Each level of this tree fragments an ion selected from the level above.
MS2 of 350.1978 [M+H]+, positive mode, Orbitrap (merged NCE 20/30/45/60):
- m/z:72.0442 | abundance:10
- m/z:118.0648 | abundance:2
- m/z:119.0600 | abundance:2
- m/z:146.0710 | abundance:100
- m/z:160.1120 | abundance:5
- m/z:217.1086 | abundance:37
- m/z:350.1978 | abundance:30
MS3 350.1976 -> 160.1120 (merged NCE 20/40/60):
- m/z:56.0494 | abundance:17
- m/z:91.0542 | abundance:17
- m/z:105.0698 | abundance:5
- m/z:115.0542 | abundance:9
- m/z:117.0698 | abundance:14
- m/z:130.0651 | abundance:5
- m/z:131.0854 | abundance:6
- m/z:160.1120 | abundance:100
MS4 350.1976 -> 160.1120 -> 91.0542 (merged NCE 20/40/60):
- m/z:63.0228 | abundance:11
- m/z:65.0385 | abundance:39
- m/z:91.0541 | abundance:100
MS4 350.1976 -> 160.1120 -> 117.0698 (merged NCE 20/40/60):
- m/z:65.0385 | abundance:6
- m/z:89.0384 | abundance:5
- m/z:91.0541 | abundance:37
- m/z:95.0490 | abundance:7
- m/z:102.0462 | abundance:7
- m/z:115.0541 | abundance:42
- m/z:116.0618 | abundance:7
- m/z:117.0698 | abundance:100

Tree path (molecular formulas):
C20H24N5O+ -(C9H10N4O)-> C11H14N+ -(C4H7N)-> C7H7+
C20H24N5O+ -(C9H10N4O)-> C11H14N+ -(C2H5N)-> C9H9+
formula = C20H23N5O
smiles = Cc1cnc2c(cnn2CC(=O)NCCN2CCc3ccccc3C2)c1
